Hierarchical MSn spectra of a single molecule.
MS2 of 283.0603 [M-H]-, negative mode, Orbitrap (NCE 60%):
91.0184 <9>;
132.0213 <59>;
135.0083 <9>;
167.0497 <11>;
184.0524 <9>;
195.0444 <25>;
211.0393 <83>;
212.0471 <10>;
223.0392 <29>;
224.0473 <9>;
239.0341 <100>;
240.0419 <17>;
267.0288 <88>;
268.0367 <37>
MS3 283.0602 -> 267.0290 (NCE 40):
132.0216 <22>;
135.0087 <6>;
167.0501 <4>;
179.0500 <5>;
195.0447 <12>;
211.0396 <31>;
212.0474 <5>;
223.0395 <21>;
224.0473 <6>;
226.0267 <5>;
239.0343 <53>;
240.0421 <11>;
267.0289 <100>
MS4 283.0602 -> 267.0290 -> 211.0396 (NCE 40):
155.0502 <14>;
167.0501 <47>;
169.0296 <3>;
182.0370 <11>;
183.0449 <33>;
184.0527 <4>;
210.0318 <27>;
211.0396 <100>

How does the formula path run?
C16H11O5- -(CH4)-> C15H7O5- -(C2O2)-> C13H7O3-
Based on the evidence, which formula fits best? C16H12O5
How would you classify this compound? Isoflavonoids / O-methylated isoflavonoids
Biosynthetic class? Shikimates and Phenylpropanoids; Isoflavonoids; Isoflavones
Translate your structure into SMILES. COc1ccc(-c2coc3cc(O)cc(O)c3c2=O)cc1
Which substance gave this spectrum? biochanin A
